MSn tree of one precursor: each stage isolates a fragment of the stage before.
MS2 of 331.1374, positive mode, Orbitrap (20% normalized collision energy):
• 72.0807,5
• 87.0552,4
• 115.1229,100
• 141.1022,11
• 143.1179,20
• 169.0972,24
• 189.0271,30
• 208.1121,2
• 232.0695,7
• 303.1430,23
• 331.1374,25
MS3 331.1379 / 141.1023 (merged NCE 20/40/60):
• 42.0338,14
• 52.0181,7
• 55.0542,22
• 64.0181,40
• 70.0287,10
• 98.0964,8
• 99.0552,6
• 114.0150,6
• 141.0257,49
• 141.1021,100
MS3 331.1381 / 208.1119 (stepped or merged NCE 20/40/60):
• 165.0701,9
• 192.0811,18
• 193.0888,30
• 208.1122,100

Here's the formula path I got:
C14H18F3N4O2+, minus C7H5F3N2O gives C7H13N2O+
adduct	[M+H]+
formula	C14H17F3N4O2
smiles	CC(C)C1C(=O)NCCN1C(=O)Nc1ccc(C(F)(F)F)nc1
